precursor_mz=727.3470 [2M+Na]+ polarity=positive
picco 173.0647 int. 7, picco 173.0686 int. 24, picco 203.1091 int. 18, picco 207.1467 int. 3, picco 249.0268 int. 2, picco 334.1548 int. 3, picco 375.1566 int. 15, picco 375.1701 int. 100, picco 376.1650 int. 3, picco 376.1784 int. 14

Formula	C21H24N2O3
Precursor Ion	C42H48N4NaO6+
Fragments	173.0686 C8H10N2NaO+
Rdbe	11
Smiles	Cc1cnccc1CC(=O)NC1(c2ccc3c(c2)OCCO3)CCCC1
Instrument	Bruker timsTOF Pro 2
Collision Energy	60 eV
Ccs	257.9
